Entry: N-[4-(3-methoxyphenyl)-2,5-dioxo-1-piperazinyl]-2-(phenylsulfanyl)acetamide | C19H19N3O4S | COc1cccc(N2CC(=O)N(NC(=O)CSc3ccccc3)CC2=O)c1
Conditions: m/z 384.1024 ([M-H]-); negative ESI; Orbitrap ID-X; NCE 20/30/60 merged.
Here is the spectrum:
- [41.9979,822] [CNO-]
- [72.9745,72] [C2HOS-]
- [92.0497,90] [C6H6N-]
- [109.0108,134] [C6H5S-]
- [157.0393,71] [C9H5N2O-]
- [158.0472,68]
- [159.0313,144]
- [166.0318,685] [C8H8NOS-]
- [217.0601,999] [C11H9N2O3-]
- [218.0681,45] [C11H10N2O3-]
- [234.0867,82] [C11H12N3O3-]
- [384.1002,108] [C19H18N3O4S-]
